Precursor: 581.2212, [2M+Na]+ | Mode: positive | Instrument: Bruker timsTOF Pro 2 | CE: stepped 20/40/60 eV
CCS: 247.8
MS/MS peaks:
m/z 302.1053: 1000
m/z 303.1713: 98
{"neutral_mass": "279.1154", "formula": "C12H17N5OS", "fragments": "302.1053 C12H17N5NaOS+", "rdbe": "7"}
